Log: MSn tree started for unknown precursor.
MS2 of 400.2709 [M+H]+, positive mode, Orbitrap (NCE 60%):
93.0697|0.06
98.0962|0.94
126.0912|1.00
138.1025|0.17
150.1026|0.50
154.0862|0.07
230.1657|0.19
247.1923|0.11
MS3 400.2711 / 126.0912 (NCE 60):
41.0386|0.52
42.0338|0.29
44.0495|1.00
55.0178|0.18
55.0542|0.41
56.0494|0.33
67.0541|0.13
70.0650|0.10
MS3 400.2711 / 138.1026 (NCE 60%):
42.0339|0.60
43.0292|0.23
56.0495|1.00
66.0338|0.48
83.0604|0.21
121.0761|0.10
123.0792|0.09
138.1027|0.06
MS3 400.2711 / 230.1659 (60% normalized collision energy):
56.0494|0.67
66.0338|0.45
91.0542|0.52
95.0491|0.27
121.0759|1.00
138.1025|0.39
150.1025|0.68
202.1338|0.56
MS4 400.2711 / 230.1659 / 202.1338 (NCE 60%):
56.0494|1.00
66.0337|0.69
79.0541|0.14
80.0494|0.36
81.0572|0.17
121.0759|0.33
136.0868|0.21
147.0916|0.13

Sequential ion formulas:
C22H34N5O2+, minus C15H22N4O gives C7H12NO+
C22H34N5O2+, minus C15H22N2O2 gives C7H12N3+
C22H34N5O2+, minus C8H14N2O2 gives C14H20N3+, minus C2H4 gives C12H16N3+
State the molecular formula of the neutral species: C22H33N5O2. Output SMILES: C1CCC2N(c3cc(C)nc(CC)n3)CCC12NC(=O)CN1CCCCCC1=O. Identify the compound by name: N-[1-(2-ethyl-6-methylpyrimidin-4-yl)-octahydrocyclopenta[b]pyrrol-3a-yl]-2-(2-oxoazepan-1-yl)acetamide.
